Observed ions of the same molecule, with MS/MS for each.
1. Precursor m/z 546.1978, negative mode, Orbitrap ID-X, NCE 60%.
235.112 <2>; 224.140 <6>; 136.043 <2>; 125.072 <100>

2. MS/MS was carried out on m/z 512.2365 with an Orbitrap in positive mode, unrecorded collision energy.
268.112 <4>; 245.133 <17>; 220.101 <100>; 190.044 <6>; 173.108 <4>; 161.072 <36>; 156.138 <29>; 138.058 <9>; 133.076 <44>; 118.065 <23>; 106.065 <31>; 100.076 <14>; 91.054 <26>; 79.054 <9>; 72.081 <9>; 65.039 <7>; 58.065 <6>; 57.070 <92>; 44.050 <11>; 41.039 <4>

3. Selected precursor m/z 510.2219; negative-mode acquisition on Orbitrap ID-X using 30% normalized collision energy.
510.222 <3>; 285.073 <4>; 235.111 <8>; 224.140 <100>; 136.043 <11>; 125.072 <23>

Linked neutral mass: 511.2284 from 546.1978 as [M+Cl]-; 511.2292 from 512.2365 as [M+H]+; 511.2292 from 510.2219 as [M-H]-
Provide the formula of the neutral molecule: C23H37N5O4S2. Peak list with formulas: from the [M+H]+ precursor, 118.065 C8H8N+; 100.076 C5H10NO+; 91.054 C7H7+; 57.070 C4H9+; 44.050 C2H6N+. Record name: Litronesib. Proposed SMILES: CCNCCS(=O)(=O)NCC1(c2ccccc2)SC(NC(=O)C(C)(C)C)=NN1C(=O)C(C)(C)C.
